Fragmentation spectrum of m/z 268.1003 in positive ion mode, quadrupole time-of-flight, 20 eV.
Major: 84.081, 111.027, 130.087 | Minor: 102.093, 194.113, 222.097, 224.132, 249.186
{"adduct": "[M+H]+", "formula": "C13H17NO3S", "smiles": "Cc1ccc(CC(=O)N(C2CC2)C(C)C(=O)O)s1"}
